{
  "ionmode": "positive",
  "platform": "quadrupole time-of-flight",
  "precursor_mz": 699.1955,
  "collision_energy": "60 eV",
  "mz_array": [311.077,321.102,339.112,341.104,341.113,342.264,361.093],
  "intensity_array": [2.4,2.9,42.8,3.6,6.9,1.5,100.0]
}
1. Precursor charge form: [2M+Na]+
2. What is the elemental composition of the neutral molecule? C16H19ClN2O4
3. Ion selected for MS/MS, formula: C32H38Cl2N4NaO8+
4. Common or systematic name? 2-(3-chloro-4-ethoxy-5-methoxyphenyl)-5-(oxan-3-yl)-1,3,4-oxadiazole
5. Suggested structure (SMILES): CCOc1c(Cl)cc(-c2nnc(C3CCCOC3)o2)cc1OC
